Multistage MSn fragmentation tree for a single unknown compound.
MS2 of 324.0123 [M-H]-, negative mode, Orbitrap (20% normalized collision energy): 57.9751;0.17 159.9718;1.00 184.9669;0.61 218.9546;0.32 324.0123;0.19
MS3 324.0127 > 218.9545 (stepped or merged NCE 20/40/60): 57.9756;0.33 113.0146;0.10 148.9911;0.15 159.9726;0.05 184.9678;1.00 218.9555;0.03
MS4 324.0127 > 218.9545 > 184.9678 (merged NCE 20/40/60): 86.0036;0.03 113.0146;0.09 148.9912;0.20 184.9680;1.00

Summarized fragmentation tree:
C14H12Cl2N3S- -(C7H7N)-> C7H5Cl2N2S- -(H2S)-> C7H3Cl2N2-
Elemental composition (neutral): C14H13Cl2N3S. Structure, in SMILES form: c1ccnc(CCNC(=S)Nc2ccc(Cl)c(Cl)c2)c1.
